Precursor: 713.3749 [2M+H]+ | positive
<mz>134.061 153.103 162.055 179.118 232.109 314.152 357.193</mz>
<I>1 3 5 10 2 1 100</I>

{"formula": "C19H24N4O3", "fragments": "357.193 C19H25N4O3+; 179.118 C10H15N2O+; 162.055 C9H8NO2+; 153.103 C8H13N2O+", "smiles": "CCc1nnc(C2CCCN(C(=O)c3cc(C4CC4)[nH]c(=O)c3)C2C)o1", "instrument": "Bruker timsTOF Pro 2", "collision_energy": "stepped 20/40/60 eV", "ccs": "269.8"}
